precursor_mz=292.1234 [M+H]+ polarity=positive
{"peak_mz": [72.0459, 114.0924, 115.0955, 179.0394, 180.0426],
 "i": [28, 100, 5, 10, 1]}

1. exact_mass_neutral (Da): 291.1154
2. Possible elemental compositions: C13H17N5OS (+2.6 ppm), C10H15F2N5O3 (+6.3 ppm), C7H20Cl2FN7 (+6.9 ppm), C15H15F2N3O (-7.5 ppm); 26 CHNOPSFCl formulas within 10 ppm
3. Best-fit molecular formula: C13H17N5OS
4. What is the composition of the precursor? C13H18N5OS+
5. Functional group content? amide; thioether; pyridine
6. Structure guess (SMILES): CN(C)C(=O)CCCSc1n[nH]c(-c2cccnc2)n1
7. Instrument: Bruker timsTOF Pro 2
8. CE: 40 eV
9. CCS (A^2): 174.4
